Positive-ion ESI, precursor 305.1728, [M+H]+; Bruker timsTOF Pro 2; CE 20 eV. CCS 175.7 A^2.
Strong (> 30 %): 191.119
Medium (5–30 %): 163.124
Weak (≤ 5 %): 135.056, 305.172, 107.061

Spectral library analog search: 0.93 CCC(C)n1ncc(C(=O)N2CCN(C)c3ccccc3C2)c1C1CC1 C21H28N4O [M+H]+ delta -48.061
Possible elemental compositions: C16H23F3O2 (+1.7 ppm), C14H20N6O2 (+2.5 ppm), C13H25ClN4O2 (-3.6 ppm), C22H21F (+9.2 ppm); 23 CHNOPSFCl formulas within 10 ppm
Which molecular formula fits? C14H20N6O2
Major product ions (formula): 191.119 C11H15N2O+; 163.124 C10H15N2+
Predicted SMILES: COc1nc(NC(=O)c2cnn(CC(C)C)c2C2CC2)n[nH]1
